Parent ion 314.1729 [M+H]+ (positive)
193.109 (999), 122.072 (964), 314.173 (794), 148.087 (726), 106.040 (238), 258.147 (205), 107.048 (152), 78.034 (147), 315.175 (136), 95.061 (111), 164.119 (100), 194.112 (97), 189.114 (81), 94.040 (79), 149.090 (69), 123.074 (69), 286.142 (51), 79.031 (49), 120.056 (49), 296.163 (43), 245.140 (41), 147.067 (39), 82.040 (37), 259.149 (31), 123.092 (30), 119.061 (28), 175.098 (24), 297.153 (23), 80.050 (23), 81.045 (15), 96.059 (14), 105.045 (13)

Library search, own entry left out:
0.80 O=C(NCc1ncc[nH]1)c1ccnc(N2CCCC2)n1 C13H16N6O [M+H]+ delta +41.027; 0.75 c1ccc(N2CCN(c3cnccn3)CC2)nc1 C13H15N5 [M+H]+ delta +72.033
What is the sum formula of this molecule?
C15H19N7O
Formula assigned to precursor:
C15H20N7O+
Can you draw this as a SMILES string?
O=C(NC1(c2nnc[nH]2)CCC1)c1ccnc(N2CCCC2)n1
Identify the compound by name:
2-(pyrrolidin-1-yl)-N-[1-(4H-1,2,4-triazol-3-yl)cyclobutyl]pyrimidine-4-carboxamide
Which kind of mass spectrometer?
Bruker timsTOF Pro 2
Collision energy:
stepped 20/40/60 eV
Collision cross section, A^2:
179.1
